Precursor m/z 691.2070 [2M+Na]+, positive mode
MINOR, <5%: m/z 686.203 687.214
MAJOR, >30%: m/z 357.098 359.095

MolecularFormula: C17H19ClN2O3. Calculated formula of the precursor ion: C34H38Cl2N4NaO6+. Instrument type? Bruker timsTOF Pro 2. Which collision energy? 20 eV. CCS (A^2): 239.3.
